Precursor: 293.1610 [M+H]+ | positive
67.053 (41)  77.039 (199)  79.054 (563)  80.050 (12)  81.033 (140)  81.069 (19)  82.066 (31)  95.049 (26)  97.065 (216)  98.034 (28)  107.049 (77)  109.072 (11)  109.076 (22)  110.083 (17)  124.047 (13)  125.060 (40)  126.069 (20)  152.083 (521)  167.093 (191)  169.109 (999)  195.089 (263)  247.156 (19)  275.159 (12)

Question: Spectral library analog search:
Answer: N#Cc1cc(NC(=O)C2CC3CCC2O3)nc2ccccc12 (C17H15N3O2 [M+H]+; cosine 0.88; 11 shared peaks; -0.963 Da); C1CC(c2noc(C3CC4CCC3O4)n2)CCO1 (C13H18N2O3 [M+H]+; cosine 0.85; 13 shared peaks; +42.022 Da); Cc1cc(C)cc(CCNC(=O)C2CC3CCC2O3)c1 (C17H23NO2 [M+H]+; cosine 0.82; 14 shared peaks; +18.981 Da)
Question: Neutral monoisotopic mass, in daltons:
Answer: 292.1535
Question: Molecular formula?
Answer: C14H20N4O3
Question: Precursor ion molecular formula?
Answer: C14H21N4O3+
Question: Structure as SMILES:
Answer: O=C(C1CC2CCC1O2)N1CCC(c2n[nH]c(=O)[nH]2)CC1
Question: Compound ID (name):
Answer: 5-{1-[(1S,2R,4R)-7-oxabicyclo[2.2.1]heptane-2-carbonyl]piperidin-4-yl}-2,3-dihydro-1H-1,2,4-triazol-3-one
Question: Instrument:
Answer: Bruker timsTOF Pro 2
Question: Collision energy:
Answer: 40 eV
Question: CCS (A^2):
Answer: 170.3
